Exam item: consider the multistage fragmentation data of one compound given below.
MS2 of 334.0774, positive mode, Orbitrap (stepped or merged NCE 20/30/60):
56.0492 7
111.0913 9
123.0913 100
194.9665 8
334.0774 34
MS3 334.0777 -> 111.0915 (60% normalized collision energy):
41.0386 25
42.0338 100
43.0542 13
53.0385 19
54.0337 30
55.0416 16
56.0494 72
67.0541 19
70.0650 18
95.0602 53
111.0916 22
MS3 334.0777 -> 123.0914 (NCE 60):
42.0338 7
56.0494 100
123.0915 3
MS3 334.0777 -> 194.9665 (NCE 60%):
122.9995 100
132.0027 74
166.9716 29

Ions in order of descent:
C16H17ClN3OS+ -(C10H6ClNOS)-> C6H11N2+
C16H17ClN3OS+ -(C9H6ClNOS)-> C7H11N2+
C16H17ClN3OS+ -(C7H13N3)-> C9H4ClOS+
In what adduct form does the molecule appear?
[M+H]+
Determine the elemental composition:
C16H16ClN3OS
Proposed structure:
Cc1nn(C)c(C)c1CNC(=O)c1sc2ccccc2c1Cl
